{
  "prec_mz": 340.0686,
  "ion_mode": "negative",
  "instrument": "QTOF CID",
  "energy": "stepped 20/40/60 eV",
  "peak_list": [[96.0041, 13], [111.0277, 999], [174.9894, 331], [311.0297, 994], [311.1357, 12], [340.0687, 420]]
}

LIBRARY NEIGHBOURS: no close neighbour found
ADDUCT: [M-H]-
NEUTRAL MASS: 341.0756
CANDIDATE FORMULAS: C15H19NO4S2 (+1.0 ppm), C18H10F3N3O (-5.0 ppm), C10H17F2N5O2S2 (-9.7 ppm); 88 CHNOPSFCl formulas within 10 ppm
FORMULA: C15H19NO4S2
FRAGMENTS: 311.0297 C13H13NO4S2-, 174.9894 C6H7O2S2-, 111.0277 C6H7S-
SMILES: CCOc1ccc(NS(=O)(=O)c2ccc(CC)s2)cc1CO
